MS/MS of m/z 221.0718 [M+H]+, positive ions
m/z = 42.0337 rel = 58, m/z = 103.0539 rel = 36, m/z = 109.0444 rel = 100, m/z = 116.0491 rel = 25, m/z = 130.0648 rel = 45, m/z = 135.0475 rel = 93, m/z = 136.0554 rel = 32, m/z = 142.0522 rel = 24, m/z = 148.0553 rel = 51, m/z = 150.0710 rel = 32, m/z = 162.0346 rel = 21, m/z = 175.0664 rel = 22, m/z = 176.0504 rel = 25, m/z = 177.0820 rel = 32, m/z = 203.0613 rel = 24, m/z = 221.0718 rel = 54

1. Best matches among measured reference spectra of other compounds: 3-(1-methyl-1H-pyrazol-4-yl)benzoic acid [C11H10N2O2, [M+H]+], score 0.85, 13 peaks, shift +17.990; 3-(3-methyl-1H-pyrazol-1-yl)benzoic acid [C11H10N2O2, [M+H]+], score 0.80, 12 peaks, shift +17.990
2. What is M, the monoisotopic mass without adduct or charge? 220.0648
3. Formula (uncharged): C11H9FN2O2
4. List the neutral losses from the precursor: H2O (water) to 203.0613; CO2 (carbon dioxide) to 177.0820; CH2O2 (formic acid (or H2O + CO)) to 175.0664
5. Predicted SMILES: Cn1cc(-c2ccc(F)c(C(=O)O)c2)cn1
6. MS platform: Orbitrap ID-X
7. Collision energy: NCE 45
